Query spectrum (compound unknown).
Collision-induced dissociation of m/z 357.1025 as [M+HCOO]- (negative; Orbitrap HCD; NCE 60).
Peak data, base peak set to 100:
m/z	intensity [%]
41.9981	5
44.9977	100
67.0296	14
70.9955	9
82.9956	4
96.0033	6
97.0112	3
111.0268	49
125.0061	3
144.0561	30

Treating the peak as [M+HCOO]- leaves a neutral of 357.1025 - 44.9982 = 312.1043 Da.
Formula: C16H16N4OS, -0.6 ppm, RDBE 11 (one of 25 candidates at 5 ppm).
Observed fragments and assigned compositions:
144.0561 C8H6N3-, loss of C9H11NO3S
125.0061 C6H5OS-, loss of C11H12N4O2
111.0268 C6H7S-, loss of C11H10N4O3
96.0033 C5H4S-, loss of C12H13N4O3
67.0296 C3H3N2-, loss of C14H14N2O3S
41.9981 CNO-, loss of C16H17N3O2S; cyanate
Which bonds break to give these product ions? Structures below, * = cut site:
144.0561 *c1ccc(-n2ccnc2)nc1
111.0268 *c1cc(C)c(C)s1
67.0296 *n1ccnc1
The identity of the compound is c1(C)sc(C(=O)NCc2ccc(-n3ccnc3)nc2)cc1C, formula C16H16N4OS.
